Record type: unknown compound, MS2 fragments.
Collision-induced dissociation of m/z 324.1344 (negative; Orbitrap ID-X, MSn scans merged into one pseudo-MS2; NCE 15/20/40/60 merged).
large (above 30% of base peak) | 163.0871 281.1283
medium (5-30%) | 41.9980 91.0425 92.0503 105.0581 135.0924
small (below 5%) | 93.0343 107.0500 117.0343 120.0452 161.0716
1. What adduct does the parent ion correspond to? [M-H]-
2. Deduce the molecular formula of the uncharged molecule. C18H19N3O3
3. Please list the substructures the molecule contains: amide, urea, benzene ring
4. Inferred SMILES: CN(C)C(=O)c1cccc(NC(=O)NC2COc3ccccc32)c1
